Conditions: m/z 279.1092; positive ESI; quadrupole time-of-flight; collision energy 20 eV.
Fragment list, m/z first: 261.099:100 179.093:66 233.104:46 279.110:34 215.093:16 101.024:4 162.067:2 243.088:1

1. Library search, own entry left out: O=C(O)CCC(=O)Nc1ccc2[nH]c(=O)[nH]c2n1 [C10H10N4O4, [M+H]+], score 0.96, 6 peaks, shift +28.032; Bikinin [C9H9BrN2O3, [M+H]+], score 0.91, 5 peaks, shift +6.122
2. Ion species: [M+H]+
3. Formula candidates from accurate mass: C12H14N4O4 (+1.5 ppm), C8H18F3N2O3P (+4.4 ppm), C11H19ClN2O4 (-5.1 ppm), C13H15FN4S (+6.4 ppm), C12H14F4N2O (-8.3 ppm); 23 CHNOPSFCl formulas within 10 ppm
4. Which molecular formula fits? C12H14N4O4
5. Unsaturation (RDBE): 8
6. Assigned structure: n1c(NC(=O)CCC(=O)O)ccc2c1n(C)c(=O)n2C
